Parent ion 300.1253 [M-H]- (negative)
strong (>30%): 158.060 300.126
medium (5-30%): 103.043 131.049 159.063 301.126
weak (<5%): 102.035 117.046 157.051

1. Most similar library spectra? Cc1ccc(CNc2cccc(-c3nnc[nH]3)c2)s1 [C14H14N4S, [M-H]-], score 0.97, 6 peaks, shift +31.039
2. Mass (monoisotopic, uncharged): 301.1327
3. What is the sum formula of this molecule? C18H15N5
4. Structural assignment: c1cc(NCc2cccc3cccnc23)cc(-c2nnc[nH]2)c1
5. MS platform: Bruker timsTOF Pro 2
6. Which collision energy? 20/40/60 eV combined
7. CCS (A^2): 178.3
